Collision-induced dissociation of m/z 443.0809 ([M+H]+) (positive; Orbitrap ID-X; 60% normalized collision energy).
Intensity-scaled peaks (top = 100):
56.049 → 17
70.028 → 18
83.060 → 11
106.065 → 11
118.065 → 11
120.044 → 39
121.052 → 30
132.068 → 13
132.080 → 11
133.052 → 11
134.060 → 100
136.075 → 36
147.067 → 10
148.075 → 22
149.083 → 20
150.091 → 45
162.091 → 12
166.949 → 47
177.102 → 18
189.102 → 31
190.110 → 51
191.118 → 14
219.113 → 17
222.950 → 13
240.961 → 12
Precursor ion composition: C19H20BrN6O2+
Major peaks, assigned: 150.091 C9H12NO+; 134.060 C8H8NO+; 120.044 C7H6NO+
Anyone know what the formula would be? C19H19BrN6O2
Give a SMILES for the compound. COc1ccccc1N1CCN(C(=O)c2nnn(-c3ccc(Br)cc3)n2)CC1
